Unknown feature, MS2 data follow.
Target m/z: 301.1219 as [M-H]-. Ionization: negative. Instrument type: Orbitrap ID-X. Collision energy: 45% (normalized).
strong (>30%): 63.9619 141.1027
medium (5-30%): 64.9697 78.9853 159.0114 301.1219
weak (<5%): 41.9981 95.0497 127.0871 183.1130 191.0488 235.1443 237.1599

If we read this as [M-H]-, the neutral should be 301.1219 + 1.0073 = 302.1292 Da.
Neutral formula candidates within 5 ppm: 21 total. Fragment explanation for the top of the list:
C8H23ClN6O2S 0.0 ppm, 90%
C14H15FN6O +0.1 ppm, 47%
C11H24F2N2OS2 -2.1 ppm, 50%
C13H22N2O4S -2.8 ppm, 100%
C11H16F2N6O2 -3.7 ppm, 52%
best_formula=C13H22N2O4S ppm_error=-2.8 rdbe=4
Sub-formulas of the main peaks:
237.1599 C13H21N2O2-, loss of sulfur dioxide (O2S)
159.0114 C6H7O3S-, loss of C7H14N2O
141.1027 C7H13N2O-, loss of C6H8O3S
78.9853 CH3O2S-, loss of C12H18N2O2
64.9697 HO2S-, loss of C13H20N2O2
63.9619 O2S-, loss of C13H21N2O2
Which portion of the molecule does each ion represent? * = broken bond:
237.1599 *CCC(C*)CC(=O)NNC(=O)C1CCCCC1
159.0114 *C(=O)CC1CCS(=O)(=O)C1
141.1027 *NNC(=O)C1CCCCC1
Verdict: O=S1(=O)CCC(CC(=O)NNC(=O)C2CCCCC2)C1 (formula C13H22N2O4S).
